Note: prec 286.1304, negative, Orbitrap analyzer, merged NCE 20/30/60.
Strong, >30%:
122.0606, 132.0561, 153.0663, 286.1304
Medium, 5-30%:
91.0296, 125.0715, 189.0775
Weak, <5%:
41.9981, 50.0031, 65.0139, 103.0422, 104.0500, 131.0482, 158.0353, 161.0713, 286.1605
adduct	[M-H]-
candidate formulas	C11H21ClF3N3 (+0.2 ppm), C14H25NOS2 (-0.3 ppm), C14H17N5O2 (-1.9 ppm), C9H17F4N5O (+2.6 ppm), C11H23F2NO3S (+3.5 ppm); 8 CHNOPSFCl formulas within 5 ppm
formula	C14H17N5O2
fragments	189.0775 C9H9N4O-, 153.0663 C7H9N2O2-, 132.0561 C7H6N3-, 125.0715 C6H9N2O-, 122.0606 C7H8NO-
rdbe	9
smiles	C1CCNC1C(=O)NCC(=O)Nc1ccc2cn[nH]c2c1
